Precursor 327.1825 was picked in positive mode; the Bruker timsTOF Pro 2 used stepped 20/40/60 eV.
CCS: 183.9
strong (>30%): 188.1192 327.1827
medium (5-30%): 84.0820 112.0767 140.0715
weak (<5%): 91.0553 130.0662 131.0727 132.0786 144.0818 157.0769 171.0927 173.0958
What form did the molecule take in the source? [M+H]+
Top-ranked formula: C18H22N4O2
Structure, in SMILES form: Cc1ccccc1-c1cc(NC(=O)CN2CCCCC2=O)n(C)n1
